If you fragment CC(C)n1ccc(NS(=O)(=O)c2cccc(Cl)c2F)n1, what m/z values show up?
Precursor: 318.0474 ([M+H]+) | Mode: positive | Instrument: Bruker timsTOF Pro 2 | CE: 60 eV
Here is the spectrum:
ProductMz,Relative intensity,ion
83.048,1.00,
82.040,0.23,C3H4N3+
183.013,0.18,
175.054,0.13,
154.994,0.12,
128.991,0.12,
176.958,0.11,C6H3ClFOS+
148.963,0.10,C5H3ClFS+
156.002,0.06,
110.072,0.05,C5H8N3+
108.985,0.05,
180.002,0.04,
